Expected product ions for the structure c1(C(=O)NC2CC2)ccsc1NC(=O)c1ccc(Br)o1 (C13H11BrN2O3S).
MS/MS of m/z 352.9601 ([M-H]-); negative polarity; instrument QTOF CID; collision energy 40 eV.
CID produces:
78.9190 100; 95.9908 4; 121.9944 6; 123.9868 3; 147.0560 4; 163.0337 4; 207.0245 19; 352.9626 3
Collision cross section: 168.4
